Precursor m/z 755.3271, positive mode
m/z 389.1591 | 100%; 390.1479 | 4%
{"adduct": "[2M+Na]+", "formula": "C20H22N4O3", "precursor_ion": "C40H44N8NaO6+", "instrument": "Bruker timsTOF Pro 2", "collision_energy": "40 eV", "ccs": "265.9"}
